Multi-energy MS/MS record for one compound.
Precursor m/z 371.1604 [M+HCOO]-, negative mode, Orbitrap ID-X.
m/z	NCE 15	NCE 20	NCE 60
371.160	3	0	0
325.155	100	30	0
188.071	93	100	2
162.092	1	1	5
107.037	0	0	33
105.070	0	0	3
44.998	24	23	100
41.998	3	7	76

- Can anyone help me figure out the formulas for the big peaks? 325.155 C19H21N2O3-; 188.071 C11H10NO2-; 107.037 C6H5NO-; 41.998 CNO-
- Suggest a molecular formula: C19H22N2O3
- Structure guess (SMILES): CCOc1ccc(NC(=O)NCC2(O)Cc3ccccc3C2)cc1
